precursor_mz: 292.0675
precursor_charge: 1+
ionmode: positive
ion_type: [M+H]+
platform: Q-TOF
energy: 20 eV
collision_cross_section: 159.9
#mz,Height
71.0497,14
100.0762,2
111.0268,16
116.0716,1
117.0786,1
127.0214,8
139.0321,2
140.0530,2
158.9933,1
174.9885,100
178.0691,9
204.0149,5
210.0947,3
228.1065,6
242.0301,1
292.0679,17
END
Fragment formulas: 174.9885 C6H7O2S2+, 111.0268 C6H7S+, 71.0497 C4H7O+
What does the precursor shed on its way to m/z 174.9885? C5H11NO2
Provide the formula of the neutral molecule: C11H17NO4S2
How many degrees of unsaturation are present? 4
Structure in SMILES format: COCC1(O)CN(S(=O)(=O)c2cc(C)sc2C)C1
